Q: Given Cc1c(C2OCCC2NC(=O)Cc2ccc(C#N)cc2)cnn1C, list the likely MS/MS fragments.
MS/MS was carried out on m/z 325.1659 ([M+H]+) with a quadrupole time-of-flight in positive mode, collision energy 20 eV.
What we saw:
<mass>229.0979 325.1670 182.1297 97.0765 164.1189 86.0604 307.1563 165.1027 152.1188 137.0718</mass>
<relInt>1000 550 465 255 176 163 128 92 27 21</relInt>
<annotation>"C13H13N2O2+" "C18H21N4O2+" "C9H16N3O+" "C5H9N2+" "C9H14N3+" "C4H8NO+" "C18H19N4O+" "C9H13N2O+" "C8H14N3+" "C7H9N2O+"</annotation>
Collision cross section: 179.8
